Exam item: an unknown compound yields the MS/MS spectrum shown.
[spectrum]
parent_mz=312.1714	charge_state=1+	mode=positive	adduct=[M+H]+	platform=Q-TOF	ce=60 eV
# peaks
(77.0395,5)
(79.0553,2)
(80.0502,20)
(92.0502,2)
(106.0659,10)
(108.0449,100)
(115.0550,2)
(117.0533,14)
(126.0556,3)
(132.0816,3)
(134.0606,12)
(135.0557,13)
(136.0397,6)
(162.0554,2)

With [M+H]+ as the ion type, we get M = 312.1714 - 1.0073 = 311.1641.
My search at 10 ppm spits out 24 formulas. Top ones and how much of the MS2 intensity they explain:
C15H22FN3O3 -1.3 ppm, 100%
C18H21N3O2 +2.4 ppm, 100%
C11H18FN9O +7.4 ppm, 99%
C15H25N3O2S -8.4 ppm, 100%
Rather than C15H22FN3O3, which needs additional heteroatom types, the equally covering C18H21N3O2 is selected (+2.4 ppm, RDBE 10).
What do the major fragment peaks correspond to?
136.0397 C7H6NO2+, loss of C11H16N2
135.0557 C7H7N2O+, loss of C11H15NO
108.0449 C6H6NO+, loss of C12H16N2O
106.0659 C7H8N+, loss of C11H14N2O2
80.0502 C5H6N+, loss of C13H16N2O2
77.0395 C6H5+, loss of C12H17N3O2; phenyl
Identified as Cc1cc(O)nc(C(=O)N2CCCN(c3ccccc3)CC2)c1 (molecular formula C18H21N3O2).
